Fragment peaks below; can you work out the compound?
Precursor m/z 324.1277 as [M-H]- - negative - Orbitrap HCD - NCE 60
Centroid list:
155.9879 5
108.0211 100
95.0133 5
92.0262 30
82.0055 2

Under [M-H]-, neutral M equals 324.1277 + 1.0073 = 325.1350 Da.
Of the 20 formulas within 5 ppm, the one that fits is C16H23NO4S (+0.6 ppm, RDBE 6).
Diagnostic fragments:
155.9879 C6H4O3S-, loss of C10H18NO
92.0262 C6H4O-, loss of C10H18NO3S
Fragment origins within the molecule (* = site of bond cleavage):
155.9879 *S(=O)(=O)c1ccc(O)cc1
92.0262 *c1ccc(O)cc1
The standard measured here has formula C16H23NO4S and structure CC1CCC(N(C)C(=O)CS(=O)(=O)c2ccc(O)cc2)CC1.
